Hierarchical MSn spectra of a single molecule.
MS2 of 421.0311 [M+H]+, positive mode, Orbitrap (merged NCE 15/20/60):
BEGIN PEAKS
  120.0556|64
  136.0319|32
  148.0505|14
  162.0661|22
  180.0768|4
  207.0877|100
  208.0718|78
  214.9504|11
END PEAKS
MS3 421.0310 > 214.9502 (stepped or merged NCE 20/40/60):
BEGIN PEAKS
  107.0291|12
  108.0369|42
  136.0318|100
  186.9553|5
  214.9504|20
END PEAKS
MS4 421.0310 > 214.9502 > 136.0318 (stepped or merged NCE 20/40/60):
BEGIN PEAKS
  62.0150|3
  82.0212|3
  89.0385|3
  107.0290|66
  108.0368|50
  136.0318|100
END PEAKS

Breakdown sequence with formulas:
C17H15BrFN4O3+ -(C9H10N4O2)-> C8H5BrFO+ -(Br)-> C8H5FO+
- Assigned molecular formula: C17H14BrFN4O3
- Which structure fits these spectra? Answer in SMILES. Cc1oc(-c2cnn(C)c2)nc1C(=O)NC1COc2cc(F)c(Br)cc21
